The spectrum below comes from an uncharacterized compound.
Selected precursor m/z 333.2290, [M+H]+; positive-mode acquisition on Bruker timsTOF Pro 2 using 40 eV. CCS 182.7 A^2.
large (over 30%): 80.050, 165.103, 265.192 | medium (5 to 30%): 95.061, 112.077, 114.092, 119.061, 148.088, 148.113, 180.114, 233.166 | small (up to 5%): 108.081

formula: C18H28N4O2
groups: amide; methoxy; tertiary amine; pyrrolidine; imidazole
smiles: COC1CC(c2ncc[nH]2)N(CC(=O)N(C2CCCC2)C2CC2)C1
